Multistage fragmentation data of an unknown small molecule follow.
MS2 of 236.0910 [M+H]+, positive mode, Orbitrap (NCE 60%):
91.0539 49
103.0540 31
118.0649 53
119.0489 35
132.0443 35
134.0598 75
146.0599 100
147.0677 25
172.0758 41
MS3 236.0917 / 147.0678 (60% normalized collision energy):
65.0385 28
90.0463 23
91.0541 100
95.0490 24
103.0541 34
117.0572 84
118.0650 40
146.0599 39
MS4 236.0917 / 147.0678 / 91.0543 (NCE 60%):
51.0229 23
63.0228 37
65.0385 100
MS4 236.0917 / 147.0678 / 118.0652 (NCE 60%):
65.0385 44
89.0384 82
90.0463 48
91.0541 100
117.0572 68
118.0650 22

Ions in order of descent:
C12H14NO4+, minus C3H5O3 gives C9H9NO+, minus C2H2NO gives C7H7+
C12H14NO4+, minus C3H5O3 gives C9H9NO+, minus CHO gives C8H8N+
Composition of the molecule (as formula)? C12H13NO4
Connectivity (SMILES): CC(O)(CN1Cc2ccccc2C1=O)C(=O)O
